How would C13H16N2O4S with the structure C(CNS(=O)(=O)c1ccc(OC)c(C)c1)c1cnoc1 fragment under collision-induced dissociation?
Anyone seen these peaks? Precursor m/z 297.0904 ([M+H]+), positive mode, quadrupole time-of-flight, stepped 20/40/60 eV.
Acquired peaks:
m/z 77.0396 / 226 | 83.0613 / 96 | 91.0553 / 836 | 93.0708 / 32 | 95.0613 / 135 | 105.0343 / 111 | 106.0419 / 138 | 109.0659 / 32 | 111.0560 / 162 | 112.0638 / 208 | 121.0656 / 514 | 137.0606 / 337 | 149.0718 / 191 | 169.0325 / 75 | 185.0274 / 1000 | 297.0909 / 69.
CCS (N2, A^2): 171.4
